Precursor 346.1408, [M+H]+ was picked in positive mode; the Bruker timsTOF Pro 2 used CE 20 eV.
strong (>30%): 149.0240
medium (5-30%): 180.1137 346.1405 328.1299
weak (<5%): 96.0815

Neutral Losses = H2O (water) to 328.1299
Formula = C17H19N3O5
Smiles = o1nc(C)nc1CC1(O)CCCN(C(=O)c2ccc3c(c2)OCO3)C1
